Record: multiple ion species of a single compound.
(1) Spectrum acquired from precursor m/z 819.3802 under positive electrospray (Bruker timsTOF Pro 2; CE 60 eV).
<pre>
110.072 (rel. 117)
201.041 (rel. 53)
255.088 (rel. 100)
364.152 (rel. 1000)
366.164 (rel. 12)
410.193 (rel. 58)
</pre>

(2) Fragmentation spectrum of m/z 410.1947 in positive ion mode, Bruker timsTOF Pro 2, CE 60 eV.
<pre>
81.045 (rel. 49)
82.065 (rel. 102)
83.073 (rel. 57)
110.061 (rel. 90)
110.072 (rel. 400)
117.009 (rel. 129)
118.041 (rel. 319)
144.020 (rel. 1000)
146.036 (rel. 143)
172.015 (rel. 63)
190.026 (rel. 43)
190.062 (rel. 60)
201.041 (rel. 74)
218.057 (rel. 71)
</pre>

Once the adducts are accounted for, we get 409.1865 from 819.3802 as [2M+H]+; 409.1874 from 410.1947 as [M+H]+.
1. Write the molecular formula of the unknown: C20H23N7O3
2. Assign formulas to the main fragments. from the [2M+H]+ precursor, 410.193 C20H24N7O3+; 364.152 C18H18N7O2+; 255.088 C13H11N4O2+; 201.041 C9H5N4O2+; 110.072 C5H8N3+
3. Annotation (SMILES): CCOC(=O)c1cnn2c(C(=O)N3CCC(N(C)c4cccnn4)CC3)ccnc12
